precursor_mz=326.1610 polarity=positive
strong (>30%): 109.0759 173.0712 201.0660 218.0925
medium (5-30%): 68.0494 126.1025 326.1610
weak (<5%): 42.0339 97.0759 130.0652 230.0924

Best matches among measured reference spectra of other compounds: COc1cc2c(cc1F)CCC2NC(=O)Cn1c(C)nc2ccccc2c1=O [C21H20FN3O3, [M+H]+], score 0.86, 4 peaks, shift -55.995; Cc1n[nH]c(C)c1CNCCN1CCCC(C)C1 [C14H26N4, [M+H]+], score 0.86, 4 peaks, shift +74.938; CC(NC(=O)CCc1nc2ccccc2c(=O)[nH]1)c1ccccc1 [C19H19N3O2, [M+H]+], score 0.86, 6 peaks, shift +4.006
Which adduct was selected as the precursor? [M+H]+
Formula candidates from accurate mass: C13H24FNO7 (+0.1 ppm), C17H19N5O2 (-0.5 ppm), C14H23ClF3N3 (+1.4 ppm), C9H23N7O4S (+1.5 ppm); 15 CHNOPSFCl formulas within 5 ppm
Neutral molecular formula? C17H19N5O2
List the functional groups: amide, benzene ring, pyrazole, pyrimidine
Annotated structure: Cc1n[nH]c(C)c1CNC(=O)CCc1nc(=O)c2ccccc2[nH]1
Instrument: Orbitrap ID-X
Collision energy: NCE 15/20/60 merged
